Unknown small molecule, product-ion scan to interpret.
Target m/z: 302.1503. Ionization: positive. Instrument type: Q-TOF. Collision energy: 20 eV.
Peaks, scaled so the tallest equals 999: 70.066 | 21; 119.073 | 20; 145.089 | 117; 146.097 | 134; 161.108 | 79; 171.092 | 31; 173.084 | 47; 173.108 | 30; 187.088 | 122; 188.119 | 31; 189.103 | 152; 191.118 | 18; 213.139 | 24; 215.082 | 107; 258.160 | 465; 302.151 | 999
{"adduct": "[M+H]+", "formula": "C16H19N3O3", "smiles": "CCCc1nn(C2CCCN(c3ccccc3)C2=O)c(=O)o1"}
